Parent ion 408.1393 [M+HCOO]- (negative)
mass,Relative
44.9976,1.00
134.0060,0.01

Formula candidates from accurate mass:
C10H18FN9O5 (-1.1 ppm), C21H21N3OS (+1.6 ppm), C11H22N7O5P (-2.5 ppm); 40 CHNOPSFCl formulas within 5 ppm
Elemental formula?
C21H21N3OS
Tentative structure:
CCC(C(=O)Nc1cccc(-c2cn3c(n2)SCC3)c1)c1ccccc1
Instrument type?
Orbitrap ID-X
Collision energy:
NCE 60
